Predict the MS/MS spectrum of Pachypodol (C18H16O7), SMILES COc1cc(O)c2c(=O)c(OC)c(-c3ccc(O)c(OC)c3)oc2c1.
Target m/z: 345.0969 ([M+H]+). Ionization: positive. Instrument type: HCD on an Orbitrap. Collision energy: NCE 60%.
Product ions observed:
259.0605  1000;
287.0557  794;
315.0508  662;
231.0658  580;
329.0662  123;
203.0708  117;
314.0428  71;
216.0423  70
